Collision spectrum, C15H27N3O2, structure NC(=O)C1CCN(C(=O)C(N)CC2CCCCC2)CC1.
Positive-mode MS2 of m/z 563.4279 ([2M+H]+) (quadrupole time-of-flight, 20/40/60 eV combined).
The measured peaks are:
<m_z>112.076 126.129 129.102 282.217</m_z>
<I>0.06 0.08 0.33 1.00</I>
<assignment>"C6H10NO+" "C8H16N+" "C6H13N2O+" "C15H28N3O2+"</assignment>
CCS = 243.0
